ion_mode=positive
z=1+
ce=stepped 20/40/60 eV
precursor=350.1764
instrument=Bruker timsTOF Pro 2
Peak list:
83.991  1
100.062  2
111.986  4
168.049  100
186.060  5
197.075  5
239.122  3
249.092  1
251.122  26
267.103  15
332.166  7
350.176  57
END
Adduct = [M+H]+
Neutral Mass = 349.1685
Precursor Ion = C15H24N7OS+
Fragments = 332.166 C15H22N7S+, 251.122 C13H19N2OS+, 168.049 C8H10NOS+
Neutral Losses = H2O (water) to 332.166
Formula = C15H23N7OS
Rdbe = 8
Groups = amide, aniline nitrogen, piperidine, thiazole
Smiles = CC(C)(C)c1nc(C(=O)N2CCC(Nc3nc(N)n[nH]3)CC2)cs1
